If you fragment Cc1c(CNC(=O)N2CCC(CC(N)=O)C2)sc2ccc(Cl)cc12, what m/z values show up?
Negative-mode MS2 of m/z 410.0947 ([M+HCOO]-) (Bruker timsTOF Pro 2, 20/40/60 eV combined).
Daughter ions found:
* "127.088","1.000"
* "364.090","0.872"
* "235.995","0.665"
* "180.988","0.284"
* "180.994","0.047"
Ion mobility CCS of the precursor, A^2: 199.7
